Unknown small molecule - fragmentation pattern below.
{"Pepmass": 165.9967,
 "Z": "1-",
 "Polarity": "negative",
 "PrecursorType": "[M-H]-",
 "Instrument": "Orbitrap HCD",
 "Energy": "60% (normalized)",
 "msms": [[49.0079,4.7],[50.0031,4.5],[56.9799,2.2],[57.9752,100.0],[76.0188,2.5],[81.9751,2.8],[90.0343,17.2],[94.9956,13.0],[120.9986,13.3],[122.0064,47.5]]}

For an [M-H]- ion, the uncharged species has mass 165.9967 + 1.0073 = 167.0040 Da.
The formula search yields C7H5NO2S as the only fit within 5 ppm (error -0.7 ppm; RDBE 6).
What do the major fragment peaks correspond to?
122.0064 C6H4NS-, loss of carbon dioxide (CO2)
120.9986 C6H3NS-, loss of CHO2
Fragment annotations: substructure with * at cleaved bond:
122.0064 *c1cc2ccsc2[nH]1
120.9986 *c1cc2ccsc2[nH]1
Output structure c1cc2cc(C(=O)O)[nH]c2s1, formula C7H5NO2S.
